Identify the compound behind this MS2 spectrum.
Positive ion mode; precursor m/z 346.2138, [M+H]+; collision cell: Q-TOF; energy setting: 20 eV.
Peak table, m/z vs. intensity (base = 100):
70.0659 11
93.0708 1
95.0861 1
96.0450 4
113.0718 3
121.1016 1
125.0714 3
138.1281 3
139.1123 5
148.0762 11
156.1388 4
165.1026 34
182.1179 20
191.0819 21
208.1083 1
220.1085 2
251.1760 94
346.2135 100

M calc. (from [M+H]+): 346.2138 - 1.0073 = 345.2065 Da
The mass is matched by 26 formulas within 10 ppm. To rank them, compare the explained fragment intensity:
C19H27N3O3 +3.7 ppm, 93%
C13H28N7O2P +6.7 ppm, 83%
C12H24FN9O2 +8.2 ppm, 83%
C16H28FN3O4 +0.4 ppm, 77%
C16H31N3O3S -6.1 ppm, 77%
Formula C19H27N3O3 matches the most product ion signal (+3.7 ppm, 8 rings plus double bonds).
With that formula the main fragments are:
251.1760 C14H23N2O2+, loss of C5H5NO
191.0819 C10H11N2O2+, loss of C9H17NO
182.1179 C10H16NO2+, loss of C9H12N2O
165.1026 C9H13N2O+, loss of C10H15NO2
148.0762 C9H10NO+, loss of C10H18N2O2
Pretty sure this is N-({5-oxaspiro[3.5]nonan-8-yl}methyl)-3-(pyridin-2-yloxy)pyrrolidine-1-carboxamide, C19H27N3O3, SMILES O=C(NCC1CCOC2(CCC2)C1)N1CCC(Oc2ccccn2)C1.
